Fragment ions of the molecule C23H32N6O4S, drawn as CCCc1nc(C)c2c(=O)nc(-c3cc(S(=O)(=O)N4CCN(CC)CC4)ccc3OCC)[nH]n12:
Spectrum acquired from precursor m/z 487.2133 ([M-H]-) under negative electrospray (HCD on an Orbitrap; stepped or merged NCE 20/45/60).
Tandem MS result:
(282.111,1.000)
(487.211,0.393)
(285.098,0.337)
(459.180,0.195)
(132.032,0.071)
(310.142,0.046)
(164.022,0.040)
(286.106,0.031)
